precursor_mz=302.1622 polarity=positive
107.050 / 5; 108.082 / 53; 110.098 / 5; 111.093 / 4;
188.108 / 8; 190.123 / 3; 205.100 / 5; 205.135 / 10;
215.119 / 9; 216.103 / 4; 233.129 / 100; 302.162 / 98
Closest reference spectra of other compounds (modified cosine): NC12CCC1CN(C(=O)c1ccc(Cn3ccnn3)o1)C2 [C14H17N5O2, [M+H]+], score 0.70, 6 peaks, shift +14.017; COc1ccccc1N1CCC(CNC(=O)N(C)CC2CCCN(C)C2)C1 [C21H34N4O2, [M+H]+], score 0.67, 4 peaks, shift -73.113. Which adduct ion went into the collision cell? [M+H]+. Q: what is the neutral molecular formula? C15H19N5O2. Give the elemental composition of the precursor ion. C15H20N5O2+. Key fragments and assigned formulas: 233.129 C13H17N2O2+; 205.135 C12H17N2O+; 108.082 C7H10N+. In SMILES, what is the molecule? n1(Cc2ccc(C(=O)NC3CCNC34CCC4)o2)ccnn1. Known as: N-{5-azaspiro[3.4]octan-8-yl}-5-[(1H-1,2,3-triazol-1-yl)methyl]furan-2-carboxamide. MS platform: Bruker timsTOF Pro 2. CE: 20 eV. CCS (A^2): 174.9.
